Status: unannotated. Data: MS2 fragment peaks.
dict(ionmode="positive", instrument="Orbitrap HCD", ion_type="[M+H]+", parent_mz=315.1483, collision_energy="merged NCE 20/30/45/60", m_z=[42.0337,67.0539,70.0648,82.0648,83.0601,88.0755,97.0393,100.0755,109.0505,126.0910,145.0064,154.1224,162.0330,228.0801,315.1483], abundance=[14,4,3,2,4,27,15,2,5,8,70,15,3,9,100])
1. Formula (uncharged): C13H22N4O3S
2. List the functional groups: tertiary amine; sulfonamide; morpholine; pyrazole
3. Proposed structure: Cn1cc(S(=O)(=O)NCC2(N3CCOCC3)CCC2)cn1
